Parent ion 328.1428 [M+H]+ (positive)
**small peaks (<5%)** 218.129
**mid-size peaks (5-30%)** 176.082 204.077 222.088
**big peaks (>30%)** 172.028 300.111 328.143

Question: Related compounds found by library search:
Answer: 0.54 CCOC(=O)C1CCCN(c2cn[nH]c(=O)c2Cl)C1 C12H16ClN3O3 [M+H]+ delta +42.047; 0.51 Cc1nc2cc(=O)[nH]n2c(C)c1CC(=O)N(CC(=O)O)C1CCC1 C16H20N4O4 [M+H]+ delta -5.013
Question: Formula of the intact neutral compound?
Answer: C15H22ClN3O3
Question: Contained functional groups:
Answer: ester; pyrrolidine; aryl chloride
Question: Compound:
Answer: ethyl 1-(5-chloro-1-methyl-6-oxo-1,6-dihydropyridazin-4-yl)-3-(propan-2-yl)pyrrolidine-3-carboxylate
Question: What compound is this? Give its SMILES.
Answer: CCOC(=O)C1(C(C)C)CCN(c2cnn(C)c(=O)c2Cl)C1
Question: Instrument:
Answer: Bruker timsTOF Pro 2
Question: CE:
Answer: 20/40/60 eV combined
Question: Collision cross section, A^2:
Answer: 174.1
